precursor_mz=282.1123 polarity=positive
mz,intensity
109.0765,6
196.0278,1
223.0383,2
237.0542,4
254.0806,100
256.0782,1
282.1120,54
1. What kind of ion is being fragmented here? [M+H]+
2. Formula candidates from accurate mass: C12H16ClN5O (+2.4 ppm), C10H12FN7O2 (+4.9 ppm), C10H20NO6P (+7.8 ppm), C11H17F2NO5 (-8.7 ppm), C9H20ClN5OS (-9.6 ppm); 30 CHNOPSFCl formulas within 10 ppm
3. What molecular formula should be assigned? C12H16ClN5O
4. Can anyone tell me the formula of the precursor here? C12H17ClN5O+
5. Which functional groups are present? pyrazole; pyrimidine; aryl chloride
6. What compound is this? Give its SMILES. n1cc(Cl)c(OCC)nc1Nc1c(C)nn(C)c1C
7. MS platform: Bruker timsTOF Pro 2
8. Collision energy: 20 eV
